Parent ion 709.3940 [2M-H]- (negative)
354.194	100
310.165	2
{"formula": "C19H25N5O2", "rdbe": "10", "smiles": "CC1Cc2c(C(=O)N3CCc4c(ncn4C4CCC4)C3)n[nH]c2C(C)O1", "instrument": "Bruker timsTOF Pro 2", "collision_energy": "40 eV", "ccs": "261.1"}
